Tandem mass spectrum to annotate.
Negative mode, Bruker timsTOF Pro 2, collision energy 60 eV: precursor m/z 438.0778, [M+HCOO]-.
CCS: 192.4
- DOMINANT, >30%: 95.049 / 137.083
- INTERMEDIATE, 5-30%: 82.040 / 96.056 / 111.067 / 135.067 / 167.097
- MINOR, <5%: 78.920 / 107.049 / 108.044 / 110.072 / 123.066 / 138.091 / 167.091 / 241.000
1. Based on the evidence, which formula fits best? C16H20BrN5O2
2. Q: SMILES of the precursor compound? Cc1cc(CNC(=O)NCc2nnc3n2CCOCC3)ccc1Br
